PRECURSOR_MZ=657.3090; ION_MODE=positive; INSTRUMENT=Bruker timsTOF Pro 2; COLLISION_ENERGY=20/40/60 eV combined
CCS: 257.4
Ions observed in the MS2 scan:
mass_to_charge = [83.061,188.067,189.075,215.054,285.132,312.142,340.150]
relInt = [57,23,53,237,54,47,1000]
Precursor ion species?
[2M+Na]+
MolecularFormula:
C14H19N7O2
Determine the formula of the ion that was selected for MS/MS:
C28H38N14NaO4+
Formula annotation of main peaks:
189.075 C7H10N4NaO+; 83.061 C4H7N2+
Q: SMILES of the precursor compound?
Cc1nc(Cn2nnc(NC(=O)NC3CC=CCC3)c2C)no1
